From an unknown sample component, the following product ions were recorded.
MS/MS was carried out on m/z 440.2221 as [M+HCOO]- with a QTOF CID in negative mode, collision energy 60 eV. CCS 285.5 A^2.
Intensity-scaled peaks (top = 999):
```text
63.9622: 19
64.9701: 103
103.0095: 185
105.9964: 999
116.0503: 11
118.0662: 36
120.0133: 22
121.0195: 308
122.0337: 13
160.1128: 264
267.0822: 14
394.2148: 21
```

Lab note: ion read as [M+HCOO]-, so M = 440.2221 - 44.9982 = 395.2239 Da.
52 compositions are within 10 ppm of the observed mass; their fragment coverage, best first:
C16H29N9OS +5.9 ppm, 100%
C20H33N3O3S -0.9 ppm, 99%
C14H34N7O2PS +1.7 ppm, 99%
C18H30FN7S -7.2 ppm, 99%
Coverage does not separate C20H33N3O3S from C16H29N9OS; the formula is C20H33N3O3S (-0.9 ppm, RDBE 6).
Explaining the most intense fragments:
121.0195 C3H7NO2S-, loss of C18H27N2O3
118.0662 C8H8N-, loss of C13H26N2O5S
105.9964 C2H4NO2S-, loss of C19H30N2O3
103.0095 C3H5NOS-, loss of C18H29N2O4
64.9701 HO2S-, loss of C21H33N3O3
Record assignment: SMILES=CC1CCC(N(C)C(=O)NCc2ccc(CS(=O)(=O)NC(C)C)cc2)CC1; formula=C20H33N3O3S
